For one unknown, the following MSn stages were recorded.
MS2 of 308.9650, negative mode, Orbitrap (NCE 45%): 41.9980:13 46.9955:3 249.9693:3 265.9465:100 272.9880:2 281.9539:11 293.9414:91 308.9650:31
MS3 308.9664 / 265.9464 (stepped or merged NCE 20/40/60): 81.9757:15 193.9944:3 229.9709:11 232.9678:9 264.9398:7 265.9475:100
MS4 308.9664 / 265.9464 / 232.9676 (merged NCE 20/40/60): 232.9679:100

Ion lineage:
C13H7Cl2N2OS-, minus C2H3O gives C11H4Cl2N2S-, minus HS gives C11H3Cl2N2-
Anyone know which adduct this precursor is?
[M-H]-
Formula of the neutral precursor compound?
C13H8Cl2N2OS
Suggested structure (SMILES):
Clc1cc(Cl)ccc1-c1cc(SC)c(C#N)c(=O)[nH]1
